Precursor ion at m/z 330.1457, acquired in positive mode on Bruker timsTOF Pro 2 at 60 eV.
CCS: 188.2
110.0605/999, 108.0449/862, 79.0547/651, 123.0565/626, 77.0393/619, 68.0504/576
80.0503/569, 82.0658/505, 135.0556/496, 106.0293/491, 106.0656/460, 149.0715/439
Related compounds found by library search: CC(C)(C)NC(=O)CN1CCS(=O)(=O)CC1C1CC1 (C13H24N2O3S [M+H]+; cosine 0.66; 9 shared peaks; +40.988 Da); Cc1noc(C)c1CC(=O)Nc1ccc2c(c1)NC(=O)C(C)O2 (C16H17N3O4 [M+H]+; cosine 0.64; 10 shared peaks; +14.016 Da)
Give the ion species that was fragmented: [M+H]+
Formula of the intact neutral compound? C17H19N3O4
In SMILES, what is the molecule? Cc1noc(C)c1CCC(=O)Nc1ccc2c(c1)NC(=O)C(C)O2
Exam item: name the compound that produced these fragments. 3-(3,5-dimethyl-1,2-oxazol-4-yl)-N-(2-methyl-3-oxo-3,4-dihydro-2H-1,4-benzoxazin-6-yl)propanamide
